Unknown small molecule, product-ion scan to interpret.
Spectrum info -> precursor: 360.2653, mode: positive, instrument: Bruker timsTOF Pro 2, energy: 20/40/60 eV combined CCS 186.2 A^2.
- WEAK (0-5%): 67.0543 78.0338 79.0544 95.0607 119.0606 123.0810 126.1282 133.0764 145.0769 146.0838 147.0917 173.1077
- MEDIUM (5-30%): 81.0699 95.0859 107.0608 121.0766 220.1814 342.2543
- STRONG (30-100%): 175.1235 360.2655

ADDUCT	[M+H]+
FORMULA	C21H33N3O2
SMILES	CCN(CC1CCN(c2ccccn2)CC1)C(=O)CC1CCCCC1O
NAME	N-ethyl-2-[(1S,2R)-2-hydroxycyclohexyl]-N-{[1-(pyridin-2-yl)piperidin-4-yl]methyl}acetamide
